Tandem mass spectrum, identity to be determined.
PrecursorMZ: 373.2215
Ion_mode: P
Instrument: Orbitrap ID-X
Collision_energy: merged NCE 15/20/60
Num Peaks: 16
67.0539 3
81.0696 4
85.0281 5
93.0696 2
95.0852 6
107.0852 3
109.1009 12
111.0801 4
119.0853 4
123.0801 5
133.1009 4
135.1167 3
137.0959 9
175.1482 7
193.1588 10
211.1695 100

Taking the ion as [M+H]+, the neutral mass is 373.2215 - 1.0073 = 372.2142 Da.
The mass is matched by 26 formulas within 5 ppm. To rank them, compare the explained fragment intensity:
C13H25FN10O2 -1.0 ppm, 100%
C19H32O7 -1.6 ppm, 100%
C20H33FO3S +2.1 ppm, 100%
C20H36O2S2 -3.9 ppm, 100%
Tie-break: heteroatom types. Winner C19H32O7 (-1.6 ppm, RDBE 4); runner-up C20H36O2S2 needs more element kinds.
Assign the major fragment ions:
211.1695 C13H23O2+, loss of an anhydrohexose (C6H10O5)
193.1588 C13H21O+, loss of a hexose (C6H12O6)
175.1482 C13H19+, loss of C6H14O7
137.0959 C9H13O+, loss of C10H20O6
123.0801 C8H11O+, loss of C11H22O6
119.0853 C9H11+, loss of C10H22O7
109.1009 C8H13+, loss of C11H20O7
95.0852 C7H11+, loss of C12H22O7
85.0281 C4H5O2+, loss of C15H28O5
The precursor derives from Megastigm-5-en-4-one 9-glucoside (C19H32O7), SMILES C(C)(CCC1=C(C)C(=O)CCC1(C)C)OC1OC(CO)C(O)C(O)C1O.
Taxonomic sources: Lamium album
